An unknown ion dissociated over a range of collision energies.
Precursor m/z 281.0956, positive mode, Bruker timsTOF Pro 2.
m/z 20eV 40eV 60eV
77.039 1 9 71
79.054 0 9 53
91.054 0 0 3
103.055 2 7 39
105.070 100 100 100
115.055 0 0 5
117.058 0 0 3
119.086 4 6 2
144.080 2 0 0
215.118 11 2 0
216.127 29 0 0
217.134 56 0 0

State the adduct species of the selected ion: [M+H]+. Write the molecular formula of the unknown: C13H16N2O3S. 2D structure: CCc1nnc(CS(=O)(=O)Cc2cccc(C)c2)o1.
